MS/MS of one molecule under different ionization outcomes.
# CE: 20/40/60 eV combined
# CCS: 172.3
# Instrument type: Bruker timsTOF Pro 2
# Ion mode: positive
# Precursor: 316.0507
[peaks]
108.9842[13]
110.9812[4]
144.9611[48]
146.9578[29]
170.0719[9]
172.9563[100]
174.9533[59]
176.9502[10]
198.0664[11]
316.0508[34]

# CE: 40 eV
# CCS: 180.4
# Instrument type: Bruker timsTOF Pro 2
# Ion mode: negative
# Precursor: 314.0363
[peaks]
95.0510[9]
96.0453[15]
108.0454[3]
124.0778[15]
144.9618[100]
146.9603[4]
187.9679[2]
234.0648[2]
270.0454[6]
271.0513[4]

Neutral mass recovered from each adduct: 315.0434 from 316.0507 as [M+H]+; 315.0436 from 314.0363 as [M-H]-.
Q: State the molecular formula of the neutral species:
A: C14H15Cl2NO3
Q: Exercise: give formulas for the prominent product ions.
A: from the [M+H]+ precursor, 172.9563 C7H3Cl2O+, 144.9611 C6H3Cl2+, 108.9842 C6H2Cl+
Q: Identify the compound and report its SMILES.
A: O=C(O)CC1CCN(C(=O)c2ccc(Cl)c(Cl)c2)CC1
